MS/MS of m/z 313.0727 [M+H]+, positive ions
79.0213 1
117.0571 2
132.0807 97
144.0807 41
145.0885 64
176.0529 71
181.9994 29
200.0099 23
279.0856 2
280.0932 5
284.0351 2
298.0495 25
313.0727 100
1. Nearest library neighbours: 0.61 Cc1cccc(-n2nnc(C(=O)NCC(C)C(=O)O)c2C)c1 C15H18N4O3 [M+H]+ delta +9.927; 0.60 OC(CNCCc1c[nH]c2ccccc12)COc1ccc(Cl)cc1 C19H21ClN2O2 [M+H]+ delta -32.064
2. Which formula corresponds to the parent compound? C13H11F3N4S
3. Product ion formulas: 298.0495 C12H9F3N4S+, 280.0932 C13H11F3N4+, 181.9994 C4H3F3N3S+, 176.0529 C10H10NS+, 144.0807 C10H10N+, 132.0807 C9H10N+
4. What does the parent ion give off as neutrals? CH3 (a methyl radical) to 298.0495
5. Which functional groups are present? thioether; benzene ring; trifluoromethyl
6. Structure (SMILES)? Cc1ccc(C2=Nn3c(nnc3C(F)(F)F)SC2)c(C)c1
7. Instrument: Orbitrap ID-X
8. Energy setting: NCE 20%
